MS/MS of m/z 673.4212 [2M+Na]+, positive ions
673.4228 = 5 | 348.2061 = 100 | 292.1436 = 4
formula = C20H27N3O
precursor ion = C40H54N6NaO2+
fragments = 292.1436 C18H18N3O+
smiles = CCN(C(=O)c1cc(C2CC2)n(C(C)(C)C)n1)c1ccccc1C
instrument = Bruker timsTOF Pro 2
collision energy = 20/40/60 eV combined
ccs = 266.7
